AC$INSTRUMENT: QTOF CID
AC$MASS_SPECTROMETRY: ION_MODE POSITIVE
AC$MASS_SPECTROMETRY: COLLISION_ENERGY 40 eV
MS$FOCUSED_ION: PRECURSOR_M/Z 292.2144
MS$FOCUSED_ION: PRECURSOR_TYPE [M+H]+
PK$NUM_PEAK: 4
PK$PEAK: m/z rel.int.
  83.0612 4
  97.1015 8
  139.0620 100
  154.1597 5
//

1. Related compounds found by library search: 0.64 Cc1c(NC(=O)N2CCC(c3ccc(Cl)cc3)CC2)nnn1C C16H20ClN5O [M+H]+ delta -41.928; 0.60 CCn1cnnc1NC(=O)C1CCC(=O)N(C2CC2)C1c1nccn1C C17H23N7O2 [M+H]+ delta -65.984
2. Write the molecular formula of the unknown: C15H25N5O
3. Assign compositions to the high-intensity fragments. 154.1597 C10H20N+, 139.0620 C5H7N4O+, 97.1015 C7H13+, 83.0612 C4H7N2+
4. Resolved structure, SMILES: Cc1c(NC(=O)N(CC2CCCCC2)C2CC2)nnn1C
